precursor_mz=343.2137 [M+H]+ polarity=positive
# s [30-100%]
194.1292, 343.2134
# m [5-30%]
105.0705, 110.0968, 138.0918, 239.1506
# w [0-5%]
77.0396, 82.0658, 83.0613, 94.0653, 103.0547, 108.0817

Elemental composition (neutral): C19H26N4O2. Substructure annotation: amide, tertiary amine, benzene ring, piperidine. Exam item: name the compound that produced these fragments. 2-[3-(3-methyl-1,2,4-oxadiazol-5-yl)piperidin-1-yl]-N-(1-phenylethyl)propanamide. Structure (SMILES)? Cc1noc(C2CCCN(C(C)C(=O)NC(C)c3ccccc3)C2)n1. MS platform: Bruker timsTOF Pro 2. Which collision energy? stepped 20/40/60 eV. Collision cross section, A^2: 185.0.
